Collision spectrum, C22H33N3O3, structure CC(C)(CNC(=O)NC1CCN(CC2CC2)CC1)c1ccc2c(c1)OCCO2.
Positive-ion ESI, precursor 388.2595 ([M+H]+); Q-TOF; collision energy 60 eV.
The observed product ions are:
82.0650	7	C5H8N+
84.0810	77	C5H10N+
110.0968	13	C7H12N+
121.0648	6	C8H9O+
123.0443	4	C7H7O2+
127.0871	21	C6H11N2O+
136.0521	7
136.1126	5	C9H14N+
137.0609	9	C8H9O2+
138.1281	99	C9H16N+
139.0872	24	C7H11N2O+
149.0603	100	C9H9O2+
163.0397	6
163.0757	8	C10H11O2+
181.1343	15	C10H17N2O+
191.1071	7	C12H15O2+
